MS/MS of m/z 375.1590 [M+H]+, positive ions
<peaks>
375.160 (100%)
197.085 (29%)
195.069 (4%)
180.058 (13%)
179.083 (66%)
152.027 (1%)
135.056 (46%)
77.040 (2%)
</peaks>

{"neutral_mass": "374.1510", "candidate_formulas": "C16H26N2O6S (+1.5 ppm), C19H23ClN4O2 (+2.1 ppm), C15H21F3N6S (+4.5 ppm), C17H27FN2O2S2 (+5.1 ppm), C24H23ClN2 (-8.7 ppm); 102 CHNOPSFCl formulas within 10 ppm", "formula": "C19H23ClN4O2", "precursor_ion": "C19H24ClN4O2+", "smiles": "CC1Cc2c(C(=O)N3CCC(c4ccc(Cl)cn4)CC3)n[nH]c2C(C)O1", "name": "rac-5-chloro-2-{1-[(5R,7S)-5,7-dimethyl-1H,4H,5H,7H-pyrano[3,4-c]pyrazole-3-carbonyl]piperidin-4-yl}pyridine", "instrument": "Bruker timsTOF Pro 2", "collision_energy": "stepped 20/40/60 eV", "ccs": "190.8"}
